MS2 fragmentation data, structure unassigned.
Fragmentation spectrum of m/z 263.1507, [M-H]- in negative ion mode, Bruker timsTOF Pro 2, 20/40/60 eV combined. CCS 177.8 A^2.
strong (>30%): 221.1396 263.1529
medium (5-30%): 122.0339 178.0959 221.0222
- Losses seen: C2H2O (ketene) to 221.1396
- Which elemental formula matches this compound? C13H20N4O2
- Which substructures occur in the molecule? amide, pyrrolidine, pyrazole
- Predicted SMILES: CC(=O)N1CCC(C)(C(=O)Nc2cn(C)nc2C)C1
